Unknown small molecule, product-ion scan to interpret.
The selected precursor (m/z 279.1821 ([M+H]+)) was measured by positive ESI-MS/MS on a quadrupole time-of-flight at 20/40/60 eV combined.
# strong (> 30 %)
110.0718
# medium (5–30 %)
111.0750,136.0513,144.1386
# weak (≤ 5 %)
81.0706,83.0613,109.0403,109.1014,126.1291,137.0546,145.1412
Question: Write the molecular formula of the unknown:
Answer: C14H22N4O2
Question: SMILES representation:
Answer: Cc1nnccc1NC(=O)NCCC1CCCCC1O
